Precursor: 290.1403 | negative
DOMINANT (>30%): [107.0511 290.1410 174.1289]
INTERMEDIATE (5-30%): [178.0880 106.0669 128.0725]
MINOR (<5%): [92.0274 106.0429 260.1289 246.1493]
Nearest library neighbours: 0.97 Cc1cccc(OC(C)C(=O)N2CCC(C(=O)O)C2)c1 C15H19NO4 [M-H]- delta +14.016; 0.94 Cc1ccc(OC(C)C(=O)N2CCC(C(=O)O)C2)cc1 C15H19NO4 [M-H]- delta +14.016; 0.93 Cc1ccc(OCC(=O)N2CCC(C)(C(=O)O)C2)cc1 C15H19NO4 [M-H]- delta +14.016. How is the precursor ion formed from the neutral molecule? [M-H]-. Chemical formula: C16H21NO4. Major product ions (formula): 178.0880 C10H12NO2-, 174.1289 C12H16N-, 128.0725 C6H10NO2-, 107.0511 C7H7O-, 106.0669 C7H8N-. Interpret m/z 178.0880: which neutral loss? C6H8O2. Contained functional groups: carboxylic acid; amide; benzene ring; pyrrolidine. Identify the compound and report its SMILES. Cc1cccc(OC(C)C(=O)N2CCC(C)(C(=O)O)C2)c1. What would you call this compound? 3-methyl-1-[2-(3-methylphenoxy)propanoyl]pyrrolidine-3-carboxylic acid. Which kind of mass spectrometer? Bruker timsTOF Pro 2. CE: 20/40/60 eV combined. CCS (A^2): 171.0.
